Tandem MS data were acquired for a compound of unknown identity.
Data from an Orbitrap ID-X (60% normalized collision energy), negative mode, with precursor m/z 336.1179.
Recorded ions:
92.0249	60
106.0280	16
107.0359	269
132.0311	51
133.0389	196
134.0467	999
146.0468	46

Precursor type [M-H]-; M(neutral) = 336.1179 + 1.0073 = 337.1252 Da.
formula_candidates=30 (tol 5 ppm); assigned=C14H14F3N7; error=-3.3 ppm; rdbe=10
Explained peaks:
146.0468 C6H4N5-, loss of C8H9F3N2
134.0467 C5H4N5-, loss of C9H9F3N2; deprotonated adenine
133.0389 C5H3N5-, loss of C9H10F3N2
132.0311 C5H2N5-, loss of C9H11F3N2
Interpreted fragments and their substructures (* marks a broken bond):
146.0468 *CNc1ncnc2nc[nH]c12
134.0467 *Nc1ncnc2nc[nH]c12
133.0389 *Nc1ncnc2nc[nH]c12
132.0311 *Nc1ncnc2nc[nH]c12
The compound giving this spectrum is N-{[3-(trifluoromethyl)-5H,6H,7H,8H-imidazo[1,5-a]pyridin-1-yl]methyl}-7H-purin-6-amine, C14H14F3N7, SMILES FC(F)(F)c1nc(CNc2ncnc3nc[nH]c23)c2n1CCCC2.
